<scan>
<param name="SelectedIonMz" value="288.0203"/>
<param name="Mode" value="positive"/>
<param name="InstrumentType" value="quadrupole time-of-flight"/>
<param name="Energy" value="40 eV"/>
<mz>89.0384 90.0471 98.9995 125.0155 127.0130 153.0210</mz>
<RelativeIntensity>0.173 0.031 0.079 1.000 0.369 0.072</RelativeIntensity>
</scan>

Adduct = [M+H]+
Formula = C10H10ClN3O3S
Smiles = Cc1ccc(Cl)c(S(=O)(=O)Nc2nonc2C)c1
Name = 2-chloro-5-methyl-N-(4-methyl-1,2,5-oxadiazol-3-yl)benzene-1-sulfonamide
